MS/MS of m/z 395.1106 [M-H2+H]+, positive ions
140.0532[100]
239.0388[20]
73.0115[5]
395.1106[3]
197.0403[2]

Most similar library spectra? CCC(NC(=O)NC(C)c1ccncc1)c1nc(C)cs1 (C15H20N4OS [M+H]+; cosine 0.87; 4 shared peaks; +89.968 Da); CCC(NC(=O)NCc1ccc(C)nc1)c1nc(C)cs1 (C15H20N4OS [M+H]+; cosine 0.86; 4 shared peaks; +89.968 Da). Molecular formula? C18H22ClFN4OS. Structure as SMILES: Cc1cnc(C(C)(C)NC(=O)NC2CCN(c3ccc(Cl)c(F)c3)C2)s1. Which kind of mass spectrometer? Bruker timsTOF Pro 2. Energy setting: 20/40/60 eV combined. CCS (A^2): 179.8.
